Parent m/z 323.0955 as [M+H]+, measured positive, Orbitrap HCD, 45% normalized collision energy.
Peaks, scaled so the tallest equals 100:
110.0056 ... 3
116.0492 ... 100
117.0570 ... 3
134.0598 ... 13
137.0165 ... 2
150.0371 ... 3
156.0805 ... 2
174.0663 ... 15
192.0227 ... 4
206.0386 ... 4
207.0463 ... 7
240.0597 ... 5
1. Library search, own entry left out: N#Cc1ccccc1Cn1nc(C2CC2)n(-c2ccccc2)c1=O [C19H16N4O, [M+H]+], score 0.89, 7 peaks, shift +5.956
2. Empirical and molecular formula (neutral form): C17H14N4OS
3. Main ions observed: 240.0597 C13H10N3S+, 207.0463 C9H9N3OS+, 116.0492 C8H6N+
4. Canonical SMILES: c1ccc(C#N)c(Cn2nc(-c3cccs3)n(C3CC3)c2=O)c1
